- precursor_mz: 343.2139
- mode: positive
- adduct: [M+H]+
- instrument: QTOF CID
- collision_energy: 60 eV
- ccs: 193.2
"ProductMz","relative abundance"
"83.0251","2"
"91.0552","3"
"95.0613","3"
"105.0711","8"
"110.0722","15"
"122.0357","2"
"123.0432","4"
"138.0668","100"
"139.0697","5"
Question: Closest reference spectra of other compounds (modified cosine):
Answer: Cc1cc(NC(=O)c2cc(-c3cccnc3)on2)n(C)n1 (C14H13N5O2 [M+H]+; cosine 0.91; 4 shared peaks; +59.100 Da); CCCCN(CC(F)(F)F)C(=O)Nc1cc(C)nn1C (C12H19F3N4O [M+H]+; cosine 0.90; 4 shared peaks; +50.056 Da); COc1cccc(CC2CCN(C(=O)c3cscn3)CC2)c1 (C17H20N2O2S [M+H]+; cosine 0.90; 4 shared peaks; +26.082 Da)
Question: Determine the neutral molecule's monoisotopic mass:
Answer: 342.2056
Question: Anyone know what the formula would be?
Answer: C19H26N4O2
Question: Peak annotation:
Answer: 138.0668 C6H8N3O+; 110.0722 C5H8N3+; 105.0711 C8H9+; 95.0613 C5H7N2+
Question: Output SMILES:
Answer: O=C(NC(CC)C(C)(C)c1ccccc1)C(=O)Nc1cc(C)nn1C
